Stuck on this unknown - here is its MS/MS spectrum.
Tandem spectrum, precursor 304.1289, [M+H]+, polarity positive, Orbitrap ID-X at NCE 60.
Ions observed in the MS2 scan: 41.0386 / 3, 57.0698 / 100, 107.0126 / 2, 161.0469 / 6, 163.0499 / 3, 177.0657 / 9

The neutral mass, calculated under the [M+H]+ assumption, is 304.1289 - 1.0073 = 303.1216 Da.
Entry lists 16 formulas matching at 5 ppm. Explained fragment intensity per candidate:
C15H17N3O4 -0.9 ppm, 100%
C11H21F3NO3P +1.7 ppm, 94%
C9H18N7O3P +2.5 ppm, 100%
Rather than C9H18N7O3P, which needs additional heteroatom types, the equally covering C15H17N3O4 is selected (-0.9 ppm, RDBE 9).
Interpreting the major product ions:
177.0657 C9H9N2O2+, loss of C6H9NO2
163.0499 C8H7N2O2+, loss of C7H11NO2
57.0698 C4H9+, loss of C11H9N3O4; butyl cation
Fragment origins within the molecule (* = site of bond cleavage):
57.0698 *C(C)(C)C
In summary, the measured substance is CC(C)(C)C(=O)Nc1nnc(-c2ccc3c(c2)OCCO3)o1, of composition C15H17N3O4.
